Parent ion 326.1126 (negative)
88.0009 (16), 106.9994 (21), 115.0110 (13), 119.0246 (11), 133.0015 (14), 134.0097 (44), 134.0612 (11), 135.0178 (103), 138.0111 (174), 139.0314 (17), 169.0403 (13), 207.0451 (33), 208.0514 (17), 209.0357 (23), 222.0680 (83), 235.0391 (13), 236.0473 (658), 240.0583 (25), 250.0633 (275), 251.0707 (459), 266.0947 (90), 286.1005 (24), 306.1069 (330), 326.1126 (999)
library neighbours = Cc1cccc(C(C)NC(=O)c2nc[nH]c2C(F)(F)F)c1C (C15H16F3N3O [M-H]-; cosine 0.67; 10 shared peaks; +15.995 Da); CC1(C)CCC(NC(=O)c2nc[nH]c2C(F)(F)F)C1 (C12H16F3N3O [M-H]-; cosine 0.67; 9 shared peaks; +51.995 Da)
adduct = [M-H]-
neutral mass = 327.1195
formula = C15H16F3N3O2
fragments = 306.1069 C15H14F2N3O2-, 266.0947 C15H12N3O2-, 138.0111 C5HFN3O-, 135.0178 C4H2F3N2-, 134.0097 C4HF3N2-
groups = amide, methoxy, benzene ring, imidazole, trifluoromethyl
smiles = COc1ccc(C)cc1C(C)NC(=O)c1nc[nH]c1C(F)(F)F
instrument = Bruker timsTOF Pro 2
collision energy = stepped 20/40/60 eV
ccs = 176.3
